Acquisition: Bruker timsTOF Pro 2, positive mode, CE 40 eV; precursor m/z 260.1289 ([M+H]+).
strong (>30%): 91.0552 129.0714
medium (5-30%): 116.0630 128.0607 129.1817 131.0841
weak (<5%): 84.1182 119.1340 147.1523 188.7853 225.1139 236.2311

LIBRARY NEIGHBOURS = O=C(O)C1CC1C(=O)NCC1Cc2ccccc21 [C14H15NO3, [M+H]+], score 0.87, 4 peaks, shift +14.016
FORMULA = C15H17NO3
FRAGMENTS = 131.0841 C10H11+; 128.0607 C10H8+; 116.0630 C9H8+; 91.0552 C7H7+
SMILES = C1(NC(=O)C2CC2C(=O)O)CC(c2ccccc2)C1
NAME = 2-[(3-phenylcyclobutyl)carbamoyl]cyclopropane-1-carboxylic acid
